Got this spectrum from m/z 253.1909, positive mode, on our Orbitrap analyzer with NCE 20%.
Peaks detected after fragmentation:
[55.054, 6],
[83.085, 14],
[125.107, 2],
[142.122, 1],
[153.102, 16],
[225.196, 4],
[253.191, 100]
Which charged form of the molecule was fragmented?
[M+H]+
Formula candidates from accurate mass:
C14H24N2O2 (-0.6 ppm), C9H25ClN6 (+2.8 ppm), C7H24N8S (-3.3 ppm)
Which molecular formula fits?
C14H24N2O2
Parent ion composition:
C14H25N2O2+
Annotated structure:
CC(C)CC1COC(C2=NC(CC(C)C)CO2)=N1
What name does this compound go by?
(4R,4'R)-4,4'-Diisobutyl-4,4',5,5'-tetrahydro-2,2'-bioxazole
